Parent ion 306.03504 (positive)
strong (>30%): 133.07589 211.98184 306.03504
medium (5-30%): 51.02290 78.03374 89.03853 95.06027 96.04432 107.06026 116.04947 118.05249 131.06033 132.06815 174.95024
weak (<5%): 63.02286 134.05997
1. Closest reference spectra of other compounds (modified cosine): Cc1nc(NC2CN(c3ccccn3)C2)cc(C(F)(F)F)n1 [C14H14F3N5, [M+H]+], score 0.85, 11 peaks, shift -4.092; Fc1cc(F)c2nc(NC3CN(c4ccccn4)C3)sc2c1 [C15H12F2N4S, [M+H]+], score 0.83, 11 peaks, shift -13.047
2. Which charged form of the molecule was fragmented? [M+H]+
3. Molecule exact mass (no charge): 305.0276
4. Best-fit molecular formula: C12H12BrN5
5. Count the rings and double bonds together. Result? 9
6. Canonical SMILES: c1(Br)cnc(NC2CN(c3ccccn3)C2)nc1
7. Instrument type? Orbitrap ID-X, MSn scans merged into one pseudo-MS2
8. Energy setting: stepped or merged NCE 20/30/40/60
